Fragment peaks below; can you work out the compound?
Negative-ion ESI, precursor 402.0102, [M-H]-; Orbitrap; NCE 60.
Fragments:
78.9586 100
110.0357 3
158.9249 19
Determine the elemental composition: C9H15N3O11P2
What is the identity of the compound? Cytidine 5'-diphosphate
Proposed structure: Nc1ccn(C2OC(COP(=O)(O)OP(=O)(O)O)C(O)C2O)c(=O)n1
